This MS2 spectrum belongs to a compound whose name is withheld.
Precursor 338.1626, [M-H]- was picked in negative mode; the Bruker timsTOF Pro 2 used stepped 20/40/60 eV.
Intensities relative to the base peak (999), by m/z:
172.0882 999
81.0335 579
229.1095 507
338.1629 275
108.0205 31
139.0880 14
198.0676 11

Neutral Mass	339.1695
Precursor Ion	C18H20N5O2-
Fragments	229.1095 C12H13N4O-, 172.0882 C10H10N3-, 81.0335 C5H5O-
Formula	C18H21N5O2
Rdbe	11
Name	1-(1-benzyl-1H-pyrazol-4-yl)-3-[(3,5-dimethyl-1,2-oxazol-4-yl)methyl]-3-methylurea
Smiles	Cc1noc(C)c1CN(C)C(=O)Nc1cnn(Cc2ccccc2)c1
